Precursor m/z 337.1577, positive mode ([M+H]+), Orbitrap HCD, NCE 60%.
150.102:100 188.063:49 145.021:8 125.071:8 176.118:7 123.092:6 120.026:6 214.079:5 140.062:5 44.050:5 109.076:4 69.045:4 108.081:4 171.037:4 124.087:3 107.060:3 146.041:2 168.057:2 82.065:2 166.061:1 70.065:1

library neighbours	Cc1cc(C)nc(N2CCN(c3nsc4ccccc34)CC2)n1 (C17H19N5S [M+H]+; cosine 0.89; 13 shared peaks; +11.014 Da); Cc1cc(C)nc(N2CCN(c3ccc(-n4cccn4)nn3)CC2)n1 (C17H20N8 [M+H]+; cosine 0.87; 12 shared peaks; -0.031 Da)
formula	C15H18F2N6O
fragments	214.079 C9H10F2N3O+; 188.063 C7H8F2N3O+; 176.118 C10H14N3+; 150.102 C8H12N3+; 145.021 C5H3F2N2O+
name	6-(difluoromethyl)-2-[4-(4,6-dimethylpyrimidin-2-yl)piperazin-1-yl]-3,4-dihydropyrimidin-4-one
smiles	Cc1cc(C)nc(N2CCN(c3nc(C(F)F)cc(=O)[nH]3)CC2)n1
